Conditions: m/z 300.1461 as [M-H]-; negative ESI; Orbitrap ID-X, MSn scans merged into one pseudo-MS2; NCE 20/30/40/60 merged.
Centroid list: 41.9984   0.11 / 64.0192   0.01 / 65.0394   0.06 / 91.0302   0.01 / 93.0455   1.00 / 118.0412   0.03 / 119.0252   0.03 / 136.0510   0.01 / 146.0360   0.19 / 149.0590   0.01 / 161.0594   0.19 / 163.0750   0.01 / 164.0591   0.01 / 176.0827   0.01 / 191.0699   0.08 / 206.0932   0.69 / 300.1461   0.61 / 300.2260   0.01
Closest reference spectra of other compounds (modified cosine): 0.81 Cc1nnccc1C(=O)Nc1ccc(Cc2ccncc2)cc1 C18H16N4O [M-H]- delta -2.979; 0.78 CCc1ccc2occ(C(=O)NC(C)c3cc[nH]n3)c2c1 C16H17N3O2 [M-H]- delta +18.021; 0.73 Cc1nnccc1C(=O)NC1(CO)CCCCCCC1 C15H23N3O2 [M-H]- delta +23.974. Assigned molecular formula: C15H19N5O2. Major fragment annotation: 206.0932 C10H12N3O2-, 161.0594 C8H7N3O-, 146.0360 C7H4N3O-, 93.0455 C5H5N2-, 41.9984 CNO-. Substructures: amide; pyrazole. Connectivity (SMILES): O=C(NCC1(c2cnn(C)c2)CCCO1)c1ccnnc1C.
